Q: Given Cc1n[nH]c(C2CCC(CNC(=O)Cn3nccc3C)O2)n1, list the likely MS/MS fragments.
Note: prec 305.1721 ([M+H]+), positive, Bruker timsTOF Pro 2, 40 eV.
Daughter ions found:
80.0503 7 C5H6N+
84.0562 5 C3H6N3+
92.0502 4 C6H6N+
95.0610 97 C5H7N2+
107.0609 8 C6H7N2+
110.0717 8 C5H8N3+
112.0510 20 C4H6N3O+
122.0719 22 C6H8N3+
123.0557 12 C6H7N2O+
124.0875 5 C6H10N3+
136.0876 8 C7H10N3+
138.1030 6 C7H12N3+
148.0873 100 C8H10N3+
165.1139 11 C8H13N4+
166.0984 24 C8H12N3O+
183.1245 10 C8H15N4O+
